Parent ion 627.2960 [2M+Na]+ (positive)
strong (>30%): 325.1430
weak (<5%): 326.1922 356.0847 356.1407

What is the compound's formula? C16H19FN4O. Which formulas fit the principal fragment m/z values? 325.1430 C16H19FN4NaO+. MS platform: Bruker timsTOF Pro 2. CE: stepped 20/40/60 eV. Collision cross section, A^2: 231.1.
